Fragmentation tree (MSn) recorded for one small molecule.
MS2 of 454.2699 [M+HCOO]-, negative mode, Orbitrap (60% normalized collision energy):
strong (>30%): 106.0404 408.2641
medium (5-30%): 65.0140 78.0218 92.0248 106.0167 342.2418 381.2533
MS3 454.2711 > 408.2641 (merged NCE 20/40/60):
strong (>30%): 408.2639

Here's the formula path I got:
C26H36N3O4- -(CH2O2)-> C25H34N3O2-
formula	C25H35N3O2
smiles	CC1(O)CCC2C(CCC3C2CCC2(C)C(C(=O)Cn4cc(C#N)cn4)CCC32)C1
name	Zuranolone
